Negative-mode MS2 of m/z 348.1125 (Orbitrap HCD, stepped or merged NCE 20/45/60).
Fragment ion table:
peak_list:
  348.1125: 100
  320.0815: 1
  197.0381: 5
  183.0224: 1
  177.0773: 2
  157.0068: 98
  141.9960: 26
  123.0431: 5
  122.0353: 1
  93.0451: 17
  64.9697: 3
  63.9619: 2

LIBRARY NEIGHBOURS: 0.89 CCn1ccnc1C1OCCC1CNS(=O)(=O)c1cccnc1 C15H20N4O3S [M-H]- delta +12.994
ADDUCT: [M-H]-
NEUTRAL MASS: 349.1209
CANDIDATE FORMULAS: C10H19F4N5O2S (+0.6 ppm), C12H23ClF3N3OS (-1.3 ppm), C12H25F2NO4S2 (+1.3 ppm), C15H19N5O3S (-3.1 ppm); 37 CHNOPSFCl formulas within 5 ppm
FORMULA: C15H19N5O3S
GROUPS: sulfonamide, pyridine, pyrrolidine
SMILES: CCOc1nccnc1N1CCC(NS(=O)(=O)c2cccnc2)C1
NAME: N-[1-(3-ETHOXYPYRAZIN-2-YL)PYRROLIDIN-3-YL]PYRIDINE-3-SULFONAMIDE
